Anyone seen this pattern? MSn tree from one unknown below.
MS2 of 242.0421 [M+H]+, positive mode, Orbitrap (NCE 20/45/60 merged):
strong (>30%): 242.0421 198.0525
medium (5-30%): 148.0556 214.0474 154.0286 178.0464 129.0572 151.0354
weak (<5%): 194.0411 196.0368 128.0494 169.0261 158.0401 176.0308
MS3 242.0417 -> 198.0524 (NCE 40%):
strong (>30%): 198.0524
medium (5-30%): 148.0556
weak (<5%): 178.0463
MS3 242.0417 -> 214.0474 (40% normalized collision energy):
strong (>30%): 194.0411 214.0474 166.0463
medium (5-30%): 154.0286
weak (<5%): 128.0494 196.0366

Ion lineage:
C11H7F3NO2+ -(CO2)-> C10H7F3N+
C11H7F3NO2+ -(CO)-> C10H7F3NO+
formula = C11H6F3NO2
smiles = O=C(O)c1cnc2ccccc2c1C(F)(F)F
name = 4-(trifluoromethyl)quinoline-3-carboxylic Acid
